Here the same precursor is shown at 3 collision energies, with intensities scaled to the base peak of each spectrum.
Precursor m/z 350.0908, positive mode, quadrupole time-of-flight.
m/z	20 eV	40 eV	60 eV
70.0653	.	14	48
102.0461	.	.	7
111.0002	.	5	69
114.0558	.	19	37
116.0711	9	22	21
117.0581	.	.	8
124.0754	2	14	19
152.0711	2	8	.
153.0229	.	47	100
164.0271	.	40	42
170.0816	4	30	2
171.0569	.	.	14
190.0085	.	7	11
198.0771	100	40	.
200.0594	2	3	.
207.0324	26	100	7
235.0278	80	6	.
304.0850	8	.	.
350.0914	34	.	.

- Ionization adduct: [M+H]+
- Propose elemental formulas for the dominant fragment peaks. 235.0278 C11H8ClN2O2+, 207.0324 C10H8ClN2O+, 190.0085 C10H5ClNO+, 170.0816 C8H12NO3+, 153.0229 C7H6ClN2+, 124.0754 C7H10NO+, 116.0711 C5H10NO2+, 114.0558 C5H8NO2+
- State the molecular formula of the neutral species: C16H16ClN3O4
- Annotation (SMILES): c1cc(Cl)ccc1-c1noc(CCC(=O)N2CCCC2C(=O)O)n1
- Compound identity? 1-{3-[3-(4-chlorophenyl)-1,2,4-oxadiazol-5-yl]propanoyl}pyrrolidine-2-carboxylic acid
